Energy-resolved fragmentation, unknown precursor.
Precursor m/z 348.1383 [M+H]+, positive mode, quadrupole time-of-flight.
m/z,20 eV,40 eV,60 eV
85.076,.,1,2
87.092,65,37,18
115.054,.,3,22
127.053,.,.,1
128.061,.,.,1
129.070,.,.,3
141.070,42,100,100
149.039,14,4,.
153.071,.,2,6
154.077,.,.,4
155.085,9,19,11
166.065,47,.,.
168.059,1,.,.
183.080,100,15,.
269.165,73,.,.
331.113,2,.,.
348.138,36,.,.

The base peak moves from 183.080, C13H11O+, at the lowest energy to 141.070, C11H9+, at the highest.
- Major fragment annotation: 269.165 C17H21N2O+, 183.080 C13H11O+, 166.065 C12H8N+, 141.070 C11H9+, 87.092 C4H11N2+
- Formula: C17H21N3O3S
- Report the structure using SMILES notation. NS(=O)(=O)N1CCN(C(=O)CCc2ccc3ccccc3c2)CC1
